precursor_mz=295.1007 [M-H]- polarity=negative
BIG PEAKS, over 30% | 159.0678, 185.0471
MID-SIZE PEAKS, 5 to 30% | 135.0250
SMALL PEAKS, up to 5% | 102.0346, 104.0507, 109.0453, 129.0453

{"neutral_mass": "296.1073", "formula": "C16H13FN4O", "precursor_ion": "C16H12FN4O-", "fragments": "185.0471 C9H5N4O-; 159.0678 C8H7N4-; 135.0250 C8H4FO-", "smiles": "O=C(Cc1ccc(F)cc1)Nc1cc(-c2ccncc2)n[nH]1", "instrument": "Bruker timsTOF Pro 2", "collision_energy": "40 eV"}
